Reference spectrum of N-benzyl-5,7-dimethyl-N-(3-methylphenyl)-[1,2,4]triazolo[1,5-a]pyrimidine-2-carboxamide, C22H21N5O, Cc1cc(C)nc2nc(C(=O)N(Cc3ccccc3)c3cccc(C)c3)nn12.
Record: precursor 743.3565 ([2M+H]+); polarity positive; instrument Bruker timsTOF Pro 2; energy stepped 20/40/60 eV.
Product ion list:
strong (>30%): 372.182 [C22H22N5O+]
medium (5-30%): 91.054 [C7H7+] 354.172 [C22H20N5+]
weak (<5%): 294.135 [C16H16N5O+] 224.107 [C15H14NO+] 175.062 [C8H7N4O+]
Ion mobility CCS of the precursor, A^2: 269.6
